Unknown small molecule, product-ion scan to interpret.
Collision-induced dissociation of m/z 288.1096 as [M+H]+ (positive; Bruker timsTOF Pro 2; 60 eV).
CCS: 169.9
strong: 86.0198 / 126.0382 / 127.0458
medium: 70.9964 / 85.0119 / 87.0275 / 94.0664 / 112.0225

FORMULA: C13H21NO2S2
GROUPS: thiazole
SMILES: C(C1CCCCC1)S(=O)(=O)Cc1nc(C)c(C)s1
